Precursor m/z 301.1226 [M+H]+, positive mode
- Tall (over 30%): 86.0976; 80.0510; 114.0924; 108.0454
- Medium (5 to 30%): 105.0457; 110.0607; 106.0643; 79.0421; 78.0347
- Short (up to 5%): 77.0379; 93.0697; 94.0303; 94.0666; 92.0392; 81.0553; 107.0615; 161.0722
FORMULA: C13H20N2O4S
RDBE: 5
SMILES: c1(C2CC2)cc(C(=O)N(CC)C(C)CS(C)(=O)=O)on1
INSTRUMENT: Bruker timsTOF Pro 2
COLLISION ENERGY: 60 eV
CCS: 167.2
